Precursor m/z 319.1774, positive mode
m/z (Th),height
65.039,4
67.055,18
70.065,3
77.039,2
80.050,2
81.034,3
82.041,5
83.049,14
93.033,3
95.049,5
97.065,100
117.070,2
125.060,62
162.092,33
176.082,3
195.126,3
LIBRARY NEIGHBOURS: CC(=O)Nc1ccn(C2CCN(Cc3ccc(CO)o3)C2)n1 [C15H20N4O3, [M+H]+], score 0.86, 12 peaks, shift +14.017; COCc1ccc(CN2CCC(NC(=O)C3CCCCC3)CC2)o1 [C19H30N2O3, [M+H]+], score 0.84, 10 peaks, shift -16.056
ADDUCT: [M+H]+
CANDIDATE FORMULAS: C8H24ClFN8O2 (+2.0 ppm), C16H22N4O3 (+2.9 ppm), C15H26O7 (+7.1 ppm), C16H25ClF2N2 (+8.5 ppm); 24 CHNOPSFCl formulas within 10 ppm
FORMULA: C16H22N4O3
FRAGMENTS: 162.092 C10H12NO+, 125.060 C7H9O2+, 97.065 C6H9O+, 95.049 C6H7O+, 83.049 C5H7O+, 82.041 C3H4N3+, 67.055 C5H7+, 65.039 C5H5+
NAME: N-[1-(1-{[5-(methoxymethyl)furan-2-yl]methyl}pyrrolidin-3-yl)-1H-pyrazol-3-yl]acetamide
SMILES: COCc1ccc(CN2CCC(n3ccc(NC(C)=O)n3)C2)o1
INSTRUMENT: Bruker timsTOF Pro 2
COLLISION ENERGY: 40 eV
CCS: 173.6
